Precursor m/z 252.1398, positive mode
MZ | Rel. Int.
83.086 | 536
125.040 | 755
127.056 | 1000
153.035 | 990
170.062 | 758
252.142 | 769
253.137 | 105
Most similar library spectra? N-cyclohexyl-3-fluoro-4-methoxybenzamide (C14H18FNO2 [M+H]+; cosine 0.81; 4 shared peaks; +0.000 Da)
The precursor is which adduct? [M+H-H2O]+
What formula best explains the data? C14H20FNO3
Which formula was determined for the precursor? C14H19FNO2+
Annotated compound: 4-fluoro-N-(3-hydroxy-2,3-dimethylbutan-2-yl)-3-methoxybenzamide
Canonical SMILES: COc1cc(C(=O)NC(C)(C)C(C)(C)O)ccc1F
Instrument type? Bruker timsTOF Pro 2
Which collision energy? 20 eV
Collision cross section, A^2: 162.7
